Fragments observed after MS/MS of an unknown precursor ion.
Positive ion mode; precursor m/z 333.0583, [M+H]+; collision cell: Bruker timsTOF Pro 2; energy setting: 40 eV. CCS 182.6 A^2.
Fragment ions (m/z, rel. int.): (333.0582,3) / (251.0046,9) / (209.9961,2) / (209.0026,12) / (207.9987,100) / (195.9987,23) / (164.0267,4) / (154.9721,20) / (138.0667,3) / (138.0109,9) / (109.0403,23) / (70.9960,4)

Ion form [M+H]+; neutral M computed as 333.0583 - 1.0073 = 332.0510.
formula_candidates=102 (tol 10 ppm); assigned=C15H13ClN4OS; error=+3.5 ppm; rdbe=11
What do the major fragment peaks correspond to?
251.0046 C11H8ClN2OS+, loss of C4H6N2
207.9987 C10H7ClNS+, loss of C5H7N3O
195.9987 C9H7ClNS+, loss of C6H7N3O
109.0403 C5H5N2O+, loss of C10H9ClN2S
The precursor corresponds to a C15H13ClN4OS species with structure Cn1nccc1C(=O)NCc1cnc(-c2ccc(Cl)cc2)s1.
